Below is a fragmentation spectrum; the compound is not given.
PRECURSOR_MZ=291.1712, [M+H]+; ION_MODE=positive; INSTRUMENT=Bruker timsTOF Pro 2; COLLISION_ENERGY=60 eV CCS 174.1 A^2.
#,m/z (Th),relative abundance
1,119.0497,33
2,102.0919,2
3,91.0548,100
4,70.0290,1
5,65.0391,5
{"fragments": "119.0497 C8H7O+; 91.0548 C7H7+; 65.0391 C5H5+", "formula": "C16H22N2O3", "groups": "amide, benzene ring, morpholine", "smiles": "C1(C)CN(C(=O)CCNC(=O)c2cccc(C)c2)CCO1"}
